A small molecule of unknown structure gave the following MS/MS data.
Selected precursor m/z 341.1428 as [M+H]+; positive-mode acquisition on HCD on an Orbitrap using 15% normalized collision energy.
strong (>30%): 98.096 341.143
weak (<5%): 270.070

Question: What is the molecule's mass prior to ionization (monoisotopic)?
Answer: 340.1358
Question: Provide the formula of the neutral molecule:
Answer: C18H20N4OS
Question: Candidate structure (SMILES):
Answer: c1cccc(-n2c(SCCN3CCCC3)nnc2-c2ccco2)c1
